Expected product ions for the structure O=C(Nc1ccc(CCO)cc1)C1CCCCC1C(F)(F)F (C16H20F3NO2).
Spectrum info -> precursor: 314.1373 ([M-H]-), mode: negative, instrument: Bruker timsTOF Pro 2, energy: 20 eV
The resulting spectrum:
30-100%: 254.118 [C16H16NO2-],274.124 [C16H17FNO2-],314.137 [C16H19F3NO2-]
5-30%: 224.108,236.109 [C13H15FNO2-],294.130 [C16H18F2NO2-]
0-5%: 244.117,256.113 [C16H15FNO-]
